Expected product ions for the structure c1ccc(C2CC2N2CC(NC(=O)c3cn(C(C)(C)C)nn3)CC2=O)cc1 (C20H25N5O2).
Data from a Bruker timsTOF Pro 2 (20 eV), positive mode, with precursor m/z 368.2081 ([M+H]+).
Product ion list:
84.045	9	C4H6NO+
91.055	2	C7H7+
96.045	6	C5H6NO+
113.046	5	C3H5N4O+
117.070	26	C9H9+
169.109	2	C7H13N4O+
172.113	6	C12H14N+
196.084	18	C7H10N5O2+
200.107	100	C13H14NO+
208.084	20	C8H10N5O2+
252.146	3	C11H18N5O2+
256.145	2
264.146	11	C12H18N5O2+
267.113	4
284.141	4
312.146	63	C16H18N5O2+
368.209	25	C20H26N5O2+
CCS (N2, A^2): 199.5
